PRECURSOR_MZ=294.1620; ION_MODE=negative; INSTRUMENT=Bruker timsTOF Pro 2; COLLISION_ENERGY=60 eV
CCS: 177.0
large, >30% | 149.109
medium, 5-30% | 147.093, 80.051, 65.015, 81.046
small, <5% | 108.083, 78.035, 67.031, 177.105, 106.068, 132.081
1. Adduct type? [M-H]-
2. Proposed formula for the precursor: C15H21FN3O2-
3. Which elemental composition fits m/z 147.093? C9H11N2-
4. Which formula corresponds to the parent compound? C15H22FN3O2
5. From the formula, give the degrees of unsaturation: 6
6. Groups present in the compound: amide; alcohol; pyrrolidine; pyrazole
7. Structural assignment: C1CCCC(c2cc(C(=O)N3CC(F)CC3CO)[nH]n2)C1
